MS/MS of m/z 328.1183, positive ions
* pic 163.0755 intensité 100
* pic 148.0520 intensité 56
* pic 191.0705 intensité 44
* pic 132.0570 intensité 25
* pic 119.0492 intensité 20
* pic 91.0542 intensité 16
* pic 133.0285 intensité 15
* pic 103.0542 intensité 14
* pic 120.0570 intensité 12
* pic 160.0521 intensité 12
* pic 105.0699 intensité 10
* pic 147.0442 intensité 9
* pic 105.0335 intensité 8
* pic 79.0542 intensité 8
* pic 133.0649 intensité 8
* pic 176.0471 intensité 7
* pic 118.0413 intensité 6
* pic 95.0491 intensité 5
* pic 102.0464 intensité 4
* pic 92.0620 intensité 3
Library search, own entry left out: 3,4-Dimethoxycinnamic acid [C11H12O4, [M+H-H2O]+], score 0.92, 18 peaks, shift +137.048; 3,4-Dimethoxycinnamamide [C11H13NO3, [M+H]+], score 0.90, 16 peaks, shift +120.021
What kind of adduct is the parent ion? [M+H]+
Possible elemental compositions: C11H17N7O3S (-1.0 ppm), C18H17NO5 (+1.1 ppm), C12H18N5O4P (+4.2 ppm), C13H18ClF4N3 (-4.6 ppm); 21 CHNOPSFCl formulas within 5 ppm
Molecular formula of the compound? C18H17NO5
Exercise: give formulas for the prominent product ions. 191.0705 C11H11O3+, 163.0755 C10H11O2+, 148.0520 C9H8O2+, 132.0570 C9H8O+, 119.0492 C8H7O+
Notable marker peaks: 147.0442 = coumaroyl acylium, 91.0542 = benzyl/tropylium
In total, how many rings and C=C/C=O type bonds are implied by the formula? 11
Class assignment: Phenylpropanoids and polyketides > Cinnamic acids and derivatives > Cinnamic acid amides
Which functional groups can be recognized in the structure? carboxylic acid; amide; methoxy; benzene ring
Name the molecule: tranilast
Annotation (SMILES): COc1ccc(C=CC(=O)Nc2ccccc2C(=O)O)cc1OC
Which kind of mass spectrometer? Orbitrap ID-X
Which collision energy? NCE 60%
